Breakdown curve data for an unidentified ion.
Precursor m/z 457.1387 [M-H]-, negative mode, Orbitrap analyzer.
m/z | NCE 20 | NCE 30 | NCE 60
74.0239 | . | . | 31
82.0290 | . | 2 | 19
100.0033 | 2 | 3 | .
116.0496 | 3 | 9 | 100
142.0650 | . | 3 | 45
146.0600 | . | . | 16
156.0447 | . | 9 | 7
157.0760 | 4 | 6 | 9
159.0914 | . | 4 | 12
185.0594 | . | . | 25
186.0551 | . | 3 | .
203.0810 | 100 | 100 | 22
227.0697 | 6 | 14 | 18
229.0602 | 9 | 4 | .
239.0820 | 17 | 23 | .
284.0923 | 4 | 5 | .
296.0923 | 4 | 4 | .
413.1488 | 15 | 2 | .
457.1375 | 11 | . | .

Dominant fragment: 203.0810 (C11H11N2O2-) at low energy, 116.0496 (C8H6N-) at high energy.
{"fragments": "413.1488 C25H21N2O4-; 227.0697 C14H11O3-; 203.0810 C11H11N2O2-; 185.0594 C12H9O2-; 159.0914 C10H11N2-; 142.0650 C10H8N-; 116.0496 C8H6N-; 82.0290 C4H4NO-", "formula": "C26H22N2O6", "class": "Coumarins and derivatives / Furanocoumarins", "name": "EiM07-29544", "smiles": "c12cc3c(C)c(CC(=O)NC(Cc4c[nH]c5ccccc45)C(=O)O)c(=O)oc3cc1occ2C"}
